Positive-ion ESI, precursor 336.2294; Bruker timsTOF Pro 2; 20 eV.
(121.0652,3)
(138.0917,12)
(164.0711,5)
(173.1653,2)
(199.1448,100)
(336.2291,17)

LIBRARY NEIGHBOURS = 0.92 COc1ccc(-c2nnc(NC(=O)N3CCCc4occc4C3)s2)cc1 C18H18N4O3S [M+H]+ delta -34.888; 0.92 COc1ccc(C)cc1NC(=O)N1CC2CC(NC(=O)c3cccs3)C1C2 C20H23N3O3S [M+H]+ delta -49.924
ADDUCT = [M+H]+
CANDIDATE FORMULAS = C11H29N9OS (+1.6 ppm), C18H29N3O3 (+3.7 ppm), C11H26FN9O2 (+8.3 ppm), C15H31ClFN5 (-9.2 ppm); 16 CHNOPSFCl formulas within 10 ppm
FORMULA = C18H29N3O3
SMILES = CC(C)CN1CCOC(CNC(=O)N2CCCC2c2ccco2)C1
